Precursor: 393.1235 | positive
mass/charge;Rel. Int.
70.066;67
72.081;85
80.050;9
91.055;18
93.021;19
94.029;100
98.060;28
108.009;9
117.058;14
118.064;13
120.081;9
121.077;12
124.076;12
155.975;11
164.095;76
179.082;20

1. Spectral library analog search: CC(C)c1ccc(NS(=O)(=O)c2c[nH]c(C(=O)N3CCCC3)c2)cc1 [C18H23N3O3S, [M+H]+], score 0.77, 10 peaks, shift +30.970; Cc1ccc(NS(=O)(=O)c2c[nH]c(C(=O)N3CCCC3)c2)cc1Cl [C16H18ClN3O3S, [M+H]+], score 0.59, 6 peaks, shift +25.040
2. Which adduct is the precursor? [M+H]+
3. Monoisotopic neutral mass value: 392.1154
4. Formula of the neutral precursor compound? C17H20N4O5S
5. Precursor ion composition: C17H21N4O5S+
6. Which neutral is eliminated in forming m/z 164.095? C8H9N2O4S
7. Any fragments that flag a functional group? 91.055 = benzyl/tropylium; 70.066 = pyrrolinium (proline/pyrrolidine immonium)
8. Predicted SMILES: CCc1ccc(NS(=O)(=O)c2c[nH]c(C(=O)N3CCCC3)c2)cc1[N+](=O)[O-]
9. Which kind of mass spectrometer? Bruker timsTOF Pro 2
10. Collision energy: 60 eV
11. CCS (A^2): 189.7
